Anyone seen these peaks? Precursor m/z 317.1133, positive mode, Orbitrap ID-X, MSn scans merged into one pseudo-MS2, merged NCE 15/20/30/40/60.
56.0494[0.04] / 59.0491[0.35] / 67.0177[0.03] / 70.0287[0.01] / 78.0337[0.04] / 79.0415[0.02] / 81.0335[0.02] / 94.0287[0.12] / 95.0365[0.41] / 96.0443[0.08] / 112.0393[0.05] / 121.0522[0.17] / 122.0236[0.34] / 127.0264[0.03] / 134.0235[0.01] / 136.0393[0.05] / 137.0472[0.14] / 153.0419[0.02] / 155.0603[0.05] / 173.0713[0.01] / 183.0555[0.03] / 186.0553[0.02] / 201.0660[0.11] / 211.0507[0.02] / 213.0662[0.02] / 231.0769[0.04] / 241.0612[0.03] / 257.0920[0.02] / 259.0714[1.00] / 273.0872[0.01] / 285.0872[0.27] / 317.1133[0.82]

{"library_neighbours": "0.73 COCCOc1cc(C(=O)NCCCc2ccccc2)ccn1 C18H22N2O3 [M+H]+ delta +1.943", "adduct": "[M+H]+", "formula": "C16H16N2O5", "fragments": "259.0714 C13H11N2O4+, 95.0365 C5H5NO+, 59.0491 C3H7O+", "rdbe": "10", "groups": "amide; methoxy; benzene ring; pyridine", "smiles": "O1COc2cc(NC(=O)c3ccnc(OCCOC)c3)ccc21"}
